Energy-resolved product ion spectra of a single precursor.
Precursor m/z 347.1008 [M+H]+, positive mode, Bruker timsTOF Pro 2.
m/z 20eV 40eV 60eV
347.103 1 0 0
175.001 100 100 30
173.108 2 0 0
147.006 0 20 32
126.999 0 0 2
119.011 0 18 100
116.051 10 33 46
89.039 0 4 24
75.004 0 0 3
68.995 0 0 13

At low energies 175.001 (C7H2F3O2+) dominates the spectrum; 119.011 (C5H2F3+) does so at high energies.
{"fragments": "175.001 C7H2F3O2+; 147.006 C6H2F3O+; 119.011 C5H2F3+; 89.039 C7H5+", "formula": "C18H13F3N2O2", "smiles": "c1cc(CN(C(=O)c2cc(F)c(F)c(O)c2F)C2CC2)ccc1C#N", "name": "N-[(4-cyanophenyl)methyl]-N-cyclopropyl-2,4,5-trifluoro-3-hydroxybenzamide"}
